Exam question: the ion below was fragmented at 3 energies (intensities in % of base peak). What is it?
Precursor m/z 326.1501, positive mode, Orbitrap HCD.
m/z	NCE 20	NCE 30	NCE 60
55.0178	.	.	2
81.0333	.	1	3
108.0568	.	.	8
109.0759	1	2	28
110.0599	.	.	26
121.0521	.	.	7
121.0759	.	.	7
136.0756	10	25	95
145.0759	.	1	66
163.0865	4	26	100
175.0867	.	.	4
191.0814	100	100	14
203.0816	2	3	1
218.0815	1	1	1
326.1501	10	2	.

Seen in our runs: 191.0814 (C10H11N2O2+) tops the low-energy scan, 163.0865 (C9H11N2O+) tops the high-energy scan.
What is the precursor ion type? [M+H]+. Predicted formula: C18H19N3O3. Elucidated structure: COc1ccc(N2CC(C(=O)Nc3cc(C)ccn3)CC2=O)cc1.
